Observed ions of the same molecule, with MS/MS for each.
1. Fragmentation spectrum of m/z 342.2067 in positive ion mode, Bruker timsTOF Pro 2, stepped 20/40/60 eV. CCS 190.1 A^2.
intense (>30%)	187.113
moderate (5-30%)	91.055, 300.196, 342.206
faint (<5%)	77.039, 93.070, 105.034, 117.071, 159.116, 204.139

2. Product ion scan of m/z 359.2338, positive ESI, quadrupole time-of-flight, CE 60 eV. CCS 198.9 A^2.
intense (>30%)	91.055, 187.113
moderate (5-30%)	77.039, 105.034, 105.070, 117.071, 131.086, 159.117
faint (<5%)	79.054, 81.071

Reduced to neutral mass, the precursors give 358.2260 from 342.2067 as [M+H-NH3]+; 358.2265 from 359.2338 as [M+H]+.
FORMULA	C21H30N2O3
FRAGMENTS	from the [M+H-NH3]+ precursor, 300.196 C19H26NO2+; 187.113 C13H15O+; 117.071 C9H9+; 91.055 C7H7+; 77.039 C6H5+
SMILES	NC(=O)CC(NC(=O)c1ccc(C2CCCCC2)cc1)C1CCOCC1
